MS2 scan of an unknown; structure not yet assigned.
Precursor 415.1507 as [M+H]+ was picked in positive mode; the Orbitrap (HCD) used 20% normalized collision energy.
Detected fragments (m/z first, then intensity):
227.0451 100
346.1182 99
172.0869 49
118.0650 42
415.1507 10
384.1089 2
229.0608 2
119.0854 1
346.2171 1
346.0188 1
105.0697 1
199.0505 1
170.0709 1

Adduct [M+H]+ -> M = 415.1507 - 1.0073 = 414.1434 Da
Candidates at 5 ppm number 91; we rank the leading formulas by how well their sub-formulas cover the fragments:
C19H22ClF3N4O 0.0 ppm, 100%
C18H22F3N4O2P +0.4 ppm, 100%
C22H18N6O3 -1.5 ppm, 100%
Candidate C22H18N6O3 preferred (-1.5 ppm, RDBE 17); candidates such as C19H22ClF3N4O achieve the same coverage only with more heteroatom kinds.
With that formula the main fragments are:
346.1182 C20H16N3O3+, loss of C2H3N3
227.0451 C12H7N2O3+, loss of C10H12N4
172.0869 C10H10N3+, loss of C12H9N3O3
118.0650 C8H8N+, loss of C14H11N5O3
In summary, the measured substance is Cc1noc2nc(-c3ccco3)cc(C(=O)NCc3ccccc3Cn3cncn3)c12, of composition C22H18N6O3.
